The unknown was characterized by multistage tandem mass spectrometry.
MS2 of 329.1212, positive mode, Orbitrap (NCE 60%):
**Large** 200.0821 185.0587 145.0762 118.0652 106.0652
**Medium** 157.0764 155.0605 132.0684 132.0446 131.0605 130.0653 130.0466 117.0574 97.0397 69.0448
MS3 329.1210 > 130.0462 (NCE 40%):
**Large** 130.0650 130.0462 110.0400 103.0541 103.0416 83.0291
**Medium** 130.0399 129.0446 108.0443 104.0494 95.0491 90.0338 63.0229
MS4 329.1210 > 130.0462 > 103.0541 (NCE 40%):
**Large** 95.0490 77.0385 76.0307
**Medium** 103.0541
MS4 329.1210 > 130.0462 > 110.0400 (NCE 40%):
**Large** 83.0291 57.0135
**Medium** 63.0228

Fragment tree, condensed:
C17H15F2N4O+ -(C11H9N3O)-> C6H6F2N+ -(FH)-> C6H5FN+
{"adduct": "[M+H]+", "formula": "C17H14F2N4O", "smiles": "c1(F)cc(F)ccc1NC(=O)Nc1cnn(C)c1-c1ccccc1"}
